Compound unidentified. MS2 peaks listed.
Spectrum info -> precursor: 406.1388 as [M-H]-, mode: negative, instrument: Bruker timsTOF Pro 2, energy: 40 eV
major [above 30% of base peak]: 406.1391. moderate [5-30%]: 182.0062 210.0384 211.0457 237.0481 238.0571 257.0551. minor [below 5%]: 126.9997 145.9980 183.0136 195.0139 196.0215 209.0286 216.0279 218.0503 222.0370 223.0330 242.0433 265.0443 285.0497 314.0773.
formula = C20H20F3N3O3
smiles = CN(Cc1ccccc1)C(=O)N1CCN(C(=O)c2cc(F)c(F)c(O)c2F)CC1
